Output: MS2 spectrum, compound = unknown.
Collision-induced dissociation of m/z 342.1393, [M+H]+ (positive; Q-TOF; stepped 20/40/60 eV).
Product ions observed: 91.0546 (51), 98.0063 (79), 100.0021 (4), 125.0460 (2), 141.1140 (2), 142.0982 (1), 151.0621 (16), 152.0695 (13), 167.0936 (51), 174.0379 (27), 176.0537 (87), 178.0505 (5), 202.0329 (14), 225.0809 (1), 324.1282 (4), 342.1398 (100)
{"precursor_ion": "C17H20N5OS+", "diagnostic_ions": "91.0546 = benzyl/tropylium", "formula": "C17H19N5OS", "rdbe": "11", "smiles": "c1(Cc2ncc(C(=O)Nc3nc(C(C)C)nn3C)s2)ccccc1"}
